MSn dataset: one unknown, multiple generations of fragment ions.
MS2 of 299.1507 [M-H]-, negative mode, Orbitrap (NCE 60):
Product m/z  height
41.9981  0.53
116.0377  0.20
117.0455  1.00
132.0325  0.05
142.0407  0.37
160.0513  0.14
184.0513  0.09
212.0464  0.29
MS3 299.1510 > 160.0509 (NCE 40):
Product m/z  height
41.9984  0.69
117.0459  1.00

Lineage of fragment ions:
C16H19N4O2- -(C8H13NO)-> C8H6N3O-
{"formula": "C16H20N4O2", "smiles": "CC(C)CC1C(=O)NCCN1C(=O)c1cc2cnccc2[nH]1"}
